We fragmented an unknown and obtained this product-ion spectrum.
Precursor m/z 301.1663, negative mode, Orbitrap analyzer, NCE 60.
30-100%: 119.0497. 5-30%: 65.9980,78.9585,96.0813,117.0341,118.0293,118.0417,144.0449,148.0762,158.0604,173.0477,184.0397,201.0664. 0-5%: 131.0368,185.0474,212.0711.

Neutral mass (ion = [M-H]-): 301.1663 + 1.0073 = 302.1736 Da.
5 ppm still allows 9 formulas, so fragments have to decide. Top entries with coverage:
C11H23ClN8 +0.5 ppm, 42%
C16H22N4O2 -2.3 ppm, 96%
C9H19FN10O +2.8 ppm, 73%
C8H24ClFN8O -3.3 ppm, 17%
Given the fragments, C16H22N4O2 is the most plausible formula (-2.3 ppm; RDBE 8).
Interpretation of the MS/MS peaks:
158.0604 C10H8NO-, loss of C6H13N3O
148.0762 C9H10NO-, loss of C7H11N3O
144.0449 C9H6NO-, loss of C7H15N3O
119.0497 C8H7O-, loss of C8H14N4O
117.0341 C8H5O-, loss of C8H16N4O
Structural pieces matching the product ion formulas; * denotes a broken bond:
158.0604 *C(=O)N(C)C(C)c1cccc(*)c1
148.0762 *N(C)C(C)c1cccc(O)c1
119.0497 *C(C)c1cccc(O)c1
We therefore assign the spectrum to CC(c1cccc(O)c1)N(C)C(=O)c1cn(C(C)(C)C)nn1, a compound of formula C16H22N4O2.
